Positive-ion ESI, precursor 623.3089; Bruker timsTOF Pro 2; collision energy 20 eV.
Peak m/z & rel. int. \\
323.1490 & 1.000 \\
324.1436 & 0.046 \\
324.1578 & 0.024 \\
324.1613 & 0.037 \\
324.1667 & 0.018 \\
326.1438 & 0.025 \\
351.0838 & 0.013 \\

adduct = [2M+Na]+
formula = C16H20N4O2
